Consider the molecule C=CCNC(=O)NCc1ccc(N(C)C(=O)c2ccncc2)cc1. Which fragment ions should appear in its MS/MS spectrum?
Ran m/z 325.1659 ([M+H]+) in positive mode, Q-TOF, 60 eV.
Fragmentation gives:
strong (>30%): 119.0607 [C7H7N2+] 78.0335 [C5H4N+]
medium (5-30%): 106.0290 [C6H4NO+]
weak (<5%): 183.0912 [C12H11N2+] 92.0497
